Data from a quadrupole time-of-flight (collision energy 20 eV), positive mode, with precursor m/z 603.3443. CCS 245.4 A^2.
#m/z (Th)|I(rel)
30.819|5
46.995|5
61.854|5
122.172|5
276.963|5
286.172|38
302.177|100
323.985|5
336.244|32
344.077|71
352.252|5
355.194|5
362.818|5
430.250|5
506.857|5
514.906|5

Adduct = [2M+H]+
Formula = C18H23NO3
Rdbe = 8
